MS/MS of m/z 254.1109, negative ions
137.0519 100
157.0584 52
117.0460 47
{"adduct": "[M-H]-", "neutral_mass": "255.1183", "formula": "C12H15F2N3O", "smiles": "Cc1cc(NC(=O)NC2CC2C)cnc1C(F)F", "instrument": "Bruker timsTOF Pro 2", "collision_energy": "20 eV", "ccs": "160.2"}
